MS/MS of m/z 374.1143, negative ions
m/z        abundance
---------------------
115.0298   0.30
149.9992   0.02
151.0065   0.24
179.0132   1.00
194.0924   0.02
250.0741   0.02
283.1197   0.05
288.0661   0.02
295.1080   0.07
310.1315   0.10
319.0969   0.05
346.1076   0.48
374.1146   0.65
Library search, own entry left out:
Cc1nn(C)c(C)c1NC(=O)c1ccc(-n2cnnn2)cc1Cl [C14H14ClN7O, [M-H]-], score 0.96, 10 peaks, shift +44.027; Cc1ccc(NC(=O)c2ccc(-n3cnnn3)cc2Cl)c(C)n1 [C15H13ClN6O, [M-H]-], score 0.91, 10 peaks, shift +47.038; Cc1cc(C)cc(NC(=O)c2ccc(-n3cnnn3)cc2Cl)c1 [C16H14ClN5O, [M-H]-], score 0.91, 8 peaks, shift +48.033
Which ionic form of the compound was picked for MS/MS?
[M-H]-
Candidate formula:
C16H18ClN7O2
SMILES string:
COCCn1nc(C)c(NC(=O)c2ccc(-n3cnnn3)cc2Cl)c1C
Instrument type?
Bruker timsTOF Pro 2
CE:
20 eV
Collision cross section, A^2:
194.1
